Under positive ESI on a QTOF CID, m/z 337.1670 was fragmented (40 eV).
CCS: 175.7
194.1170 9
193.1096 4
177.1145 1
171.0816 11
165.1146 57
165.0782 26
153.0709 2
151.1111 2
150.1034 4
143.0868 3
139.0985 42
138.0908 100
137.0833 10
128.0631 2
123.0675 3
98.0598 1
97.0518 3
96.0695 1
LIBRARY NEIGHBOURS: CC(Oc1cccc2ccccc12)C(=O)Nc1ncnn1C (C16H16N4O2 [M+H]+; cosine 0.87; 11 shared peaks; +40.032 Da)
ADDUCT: [M+H]+
FORMULA: C19H20N4O2
FRAGMENTS: 171.0816 C12H11O+, 165.1146 C8H13N4+, 165.0782 C7H9N4O+, 139.0985 C6H11N4+, 137.0833 C6H9N4+
SMILES: CC(Oc1cccc2ccccc12)C(=O)Nc1nnc2n1CCCC2
